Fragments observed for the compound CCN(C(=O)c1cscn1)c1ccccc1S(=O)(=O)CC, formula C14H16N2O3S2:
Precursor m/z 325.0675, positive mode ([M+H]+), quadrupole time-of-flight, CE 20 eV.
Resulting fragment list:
111.987 100
325.068 83
232.066 31
212.076 27
215.058 24
257.042 4
CCS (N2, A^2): 159.9
